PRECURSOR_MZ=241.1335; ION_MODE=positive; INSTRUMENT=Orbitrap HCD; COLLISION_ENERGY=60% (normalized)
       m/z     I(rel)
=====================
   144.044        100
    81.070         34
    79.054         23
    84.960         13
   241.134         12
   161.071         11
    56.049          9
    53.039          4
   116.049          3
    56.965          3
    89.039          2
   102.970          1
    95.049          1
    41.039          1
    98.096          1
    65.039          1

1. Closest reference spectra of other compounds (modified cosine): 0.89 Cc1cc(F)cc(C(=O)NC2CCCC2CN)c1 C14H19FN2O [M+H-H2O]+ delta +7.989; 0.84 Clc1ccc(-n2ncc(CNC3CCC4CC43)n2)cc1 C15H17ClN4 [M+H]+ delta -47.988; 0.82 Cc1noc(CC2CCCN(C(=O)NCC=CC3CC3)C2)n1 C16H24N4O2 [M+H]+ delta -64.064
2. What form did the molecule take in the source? [M+H-H2O]+
3. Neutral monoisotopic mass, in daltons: 258.1368
4. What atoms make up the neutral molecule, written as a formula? C15H18N2O2
5. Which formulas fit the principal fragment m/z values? 144.044 C9H6NO+, 81.070 C6H9+, 79.054 C6H7+, 56.049 C3H6N+, 53.039 C4H5+
6. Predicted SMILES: C1CCC(CN)C1NC(=O)c1cc2ccccc2o1
